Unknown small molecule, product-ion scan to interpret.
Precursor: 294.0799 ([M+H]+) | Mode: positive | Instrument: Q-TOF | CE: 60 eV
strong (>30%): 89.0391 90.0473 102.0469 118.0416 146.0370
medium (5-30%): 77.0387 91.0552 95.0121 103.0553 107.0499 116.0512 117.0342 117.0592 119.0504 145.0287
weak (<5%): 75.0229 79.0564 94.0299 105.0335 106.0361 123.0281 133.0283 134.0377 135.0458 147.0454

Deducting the [M+H]+ adduct from the precursor gives 294.0799 - 1.0073 = 293.0726 Da.
Within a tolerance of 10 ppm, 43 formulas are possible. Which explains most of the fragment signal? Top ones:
C12H9F2N5O2 +0.7 ppm, 100%
C13H13FN3O2P -1.1 ppm, 100%
C14H15NO4S +1.5 ppm, 99%
C8H16N5O3PS +5.0 ppm, 100%
Fragment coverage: C14H15NO4S equals C12H9F2N5O2. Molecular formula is C14H15NO4S (+1.5 ppm, RDBE 8).
Main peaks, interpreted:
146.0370 C9H6O2+, loss of C5H10NO2S
145.0287 C9H5O2+, loss of C5H11NO2S
118.0416 C8H6O+, loss of C6H10NO3S
117.0342 C8H5O+, loss of C6H11NO3S
102.0469 C8H6+, loss of C6H10NO4S
Likely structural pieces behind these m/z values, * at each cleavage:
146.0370 *c1ccc2oc(=O)ccc2c1
145.0287 *c1ccc2oc(=O)ccc2c1
Output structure O=c1ccc2cc(S(=O)(=O)NC3CCCC3)ccc2o1, formula C14H15NO4S.
